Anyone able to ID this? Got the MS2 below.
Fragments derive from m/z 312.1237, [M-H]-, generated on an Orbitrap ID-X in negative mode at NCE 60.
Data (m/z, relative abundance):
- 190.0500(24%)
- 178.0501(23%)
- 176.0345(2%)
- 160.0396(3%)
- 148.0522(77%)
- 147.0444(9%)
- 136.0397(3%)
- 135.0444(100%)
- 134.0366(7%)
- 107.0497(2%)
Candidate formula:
C18H19NO4
How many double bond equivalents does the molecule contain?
10
Which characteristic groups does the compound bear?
amide, phenol, methoxy, benzene ring
Which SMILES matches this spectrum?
COc1ccc(CCNC(=O)C=Cc2ccc(O)c(O)c2)cc1
What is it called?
N-Caffeoyl O-methyltyramine
